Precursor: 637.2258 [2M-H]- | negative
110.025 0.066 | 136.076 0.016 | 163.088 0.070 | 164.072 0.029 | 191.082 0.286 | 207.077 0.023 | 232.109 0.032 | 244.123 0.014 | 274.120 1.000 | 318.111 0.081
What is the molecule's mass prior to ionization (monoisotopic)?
319.1168
What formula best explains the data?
C15H17N3O5
What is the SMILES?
CC(C)C(NC(=O)c1ccc(C(=O)O)o1)c1nc(C2CC2)no1
Which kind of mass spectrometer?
Bruker timsTOF Pro 2
Which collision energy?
40 eV
Collision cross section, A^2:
243.8
